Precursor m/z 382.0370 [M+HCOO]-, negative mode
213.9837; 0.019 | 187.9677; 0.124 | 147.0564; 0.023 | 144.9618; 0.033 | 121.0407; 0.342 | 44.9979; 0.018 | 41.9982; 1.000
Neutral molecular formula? C15H13Cl2N3O2. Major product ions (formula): 187.9677 C7H4Cl2NO-, 121.0407 C6H5N2O-, 41.9982 CNO-. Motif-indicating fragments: 41.9982 = cyanate. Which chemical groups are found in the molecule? amide, benzene ring, pyridine, aryl chloride. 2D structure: O=C(NCCNC(=O)c1ccc(Cl)c(Cl)c1)c1ccncc1. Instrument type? Orbitrap ID-X. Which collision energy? NCE 60%.
